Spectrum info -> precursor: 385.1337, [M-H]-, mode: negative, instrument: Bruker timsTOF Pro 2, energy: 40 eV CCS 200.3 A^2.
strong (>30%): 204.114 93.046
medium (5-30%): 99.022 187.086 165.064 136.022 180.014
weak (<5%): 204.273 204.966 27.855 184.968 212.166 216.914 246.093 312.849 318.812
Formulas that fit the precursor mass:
C19H22N4O3S (-0.7 ppm), C15H28ClFN2O4S (-8.4 ppm), C20H20F2N4S (+8.6 ppm); 121 CHNOPSFCl formulas within 10 ppm
Predicted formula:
C19H22N4O3S
What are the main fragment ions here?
204.114 C11H14N3O-; 99.022 C3H3N2O2-; 93.046 C5H5N2-
Suggested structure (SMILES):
Cc1ccc(C(=O)NCC(=O)N2CCC(C(=O)Nc3ccncc3)CC2)s1
